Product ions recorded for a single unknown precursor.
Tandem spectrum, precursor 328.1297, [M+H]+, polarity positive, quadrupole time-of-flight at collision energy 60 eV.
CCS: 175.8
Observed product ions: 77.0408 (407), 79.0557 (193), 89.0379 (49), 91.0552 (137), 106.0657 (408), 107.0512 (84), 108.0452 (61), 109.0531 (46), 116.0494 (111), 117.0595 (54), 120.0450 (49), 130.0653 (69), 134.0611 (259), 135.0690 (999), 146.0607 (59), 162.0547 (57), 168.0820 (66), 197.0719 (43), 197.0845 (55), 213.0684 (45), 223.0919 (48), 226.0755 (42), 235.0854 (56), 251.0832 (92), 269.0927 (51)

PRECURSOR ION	C17H18N3O4+
FRAGMENTS	251.0832 C15H11N2O2+, 135.0690 C8H9NO+, 134.0611 C8H8NO+, 116.0494 C8H6N+, 106.0657 C7H8N+, 91.0552 C7H7+, 79.0557 C6H7+, 77.0408 C6H5+
DIAGNOSTIC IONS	77.0408 = phenyl
FORMULA	C17H17N3O4
SMILES	O=C(N)COc1ccc(NC(=O)c2cc(C3CC3)[nH]c(=O)c2)cc1
NAME	N-[4-(carbamoylmethoxy)phenyl]-6-cyclopropyl-2-oxo-1,2-dihydropyridine-4-carboxamide
